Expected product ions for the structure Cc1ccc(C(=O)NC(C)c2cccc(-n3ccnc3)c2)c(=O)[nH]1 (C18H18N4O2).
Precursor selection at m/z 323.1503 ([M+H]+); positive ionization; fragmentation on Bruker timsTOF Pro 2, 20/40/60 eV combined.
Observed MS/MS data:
+++ (over 30%):
136.0398 [C7H6NO2+],171.0922 [C11H11N2+],188.1188 [C11H14N3+],323.1509 [C18H19N4O2+]
++ (5 to 30%):
105.0575,108.0449 [C6H6NO+],117.0702,144.0814,153.0662 [C7H9N2O2+],156.0684 [C10H8N2+],169.0763 [C11H9N2+],173.0953
Ion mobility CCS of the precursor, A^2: 184.2
